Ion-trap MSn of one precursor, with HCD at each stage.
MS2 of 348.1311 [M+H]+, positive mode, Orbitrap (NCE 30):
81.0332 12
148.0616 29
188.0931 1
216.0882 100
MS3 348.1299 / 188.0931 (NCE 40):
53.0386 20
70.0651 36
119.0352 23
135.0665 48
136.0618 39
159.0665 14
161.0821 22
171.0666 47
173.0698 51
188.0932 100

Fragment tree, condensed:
C15H18N5O5+, minus C6H8O5 gives C9H10N5+
Neutral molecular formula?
C15H17N5O5
Which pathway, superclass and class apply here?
Alkaloids; Pseudoalkaloids; Purine alkaloids
Which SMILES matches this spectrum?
OCC1OC(n2cnc3c(NCc4ccco4)ncnc32)C(O)C1O
Molecule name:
Kinetin riboside
Dominant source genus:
Cocos
